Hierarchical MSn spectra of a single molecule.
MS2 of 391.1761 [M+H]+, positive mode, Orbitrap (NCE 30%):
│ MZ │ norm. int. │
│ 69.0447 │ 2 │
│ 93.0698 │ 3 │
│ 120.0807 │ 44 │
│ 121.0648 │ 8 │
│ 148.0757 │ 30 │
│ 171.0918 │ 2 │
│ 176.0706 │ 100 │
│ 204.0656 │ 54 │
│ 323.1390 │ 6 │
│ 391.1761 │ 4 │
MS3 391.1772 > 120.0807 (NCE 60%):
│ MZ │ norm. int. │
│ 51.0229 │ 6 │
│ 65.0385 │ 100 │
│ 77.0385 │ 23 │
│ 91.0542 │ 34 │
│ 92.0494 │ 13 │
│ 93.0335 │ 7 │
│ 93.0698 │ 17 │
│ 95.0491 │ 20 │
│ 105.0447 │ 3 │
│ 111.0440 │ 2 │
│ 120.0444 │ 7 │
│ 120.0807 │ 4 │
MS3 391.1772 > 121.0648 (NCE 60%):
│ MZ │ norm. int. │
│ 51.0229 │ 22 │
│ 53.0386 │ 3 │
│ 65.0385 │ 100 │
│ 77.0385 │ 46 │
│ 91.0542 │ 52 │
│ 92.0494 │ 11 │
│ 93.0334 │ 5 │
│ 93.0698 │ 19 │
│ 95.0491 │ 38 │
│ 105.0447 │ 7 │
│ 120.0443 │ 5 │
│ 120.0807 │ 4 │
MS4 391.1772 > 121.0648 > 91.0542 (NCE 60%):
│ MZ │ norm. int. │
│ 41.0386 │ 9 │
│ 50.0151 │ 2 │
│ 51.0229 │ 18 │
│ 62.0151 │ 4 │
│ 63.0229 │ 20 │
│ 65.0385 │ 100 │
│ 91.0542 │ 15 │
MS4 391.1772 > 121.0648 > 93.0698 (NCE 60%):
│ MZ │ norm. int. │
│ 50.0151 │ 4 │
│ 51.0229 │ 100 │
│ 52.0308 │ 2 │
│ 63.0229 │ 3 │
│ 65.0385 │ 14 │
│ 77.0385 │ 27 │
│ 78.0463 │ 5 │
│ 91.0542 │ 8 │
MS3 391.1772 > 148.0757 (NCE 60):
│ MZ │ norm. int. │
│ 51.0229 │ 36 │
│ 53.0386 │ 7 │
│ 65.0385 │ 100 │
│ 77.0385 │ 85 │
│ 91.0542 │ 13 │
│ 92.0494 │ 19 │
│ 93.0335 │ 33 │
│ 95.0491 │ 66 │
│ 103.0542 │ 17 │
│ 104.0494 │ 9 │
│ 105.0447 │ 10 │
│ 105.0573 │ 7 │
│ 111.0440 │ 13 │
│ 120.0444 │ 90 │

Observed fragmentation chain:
C22H23N4O3+ -(C14H13N3O3)-> C8H10N+
C22H23N4O3+ -(C14H14N4O2)-> C8H9O+ -(CH2O)-> C7H7+
C22H23N4O3+ -(C14H14N4O2)-> C8H9O+ -(CO)-> C7H9+
C22H23N4O3+ -(C13H13N3O2)-> C9H10NO+
- Which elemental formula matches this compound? C22H22N4O3
- Propose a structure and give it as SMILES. CC1Oc2ccccc2N(CC(=O)NCc2ccccc2Cn2ccnc2)C1=O
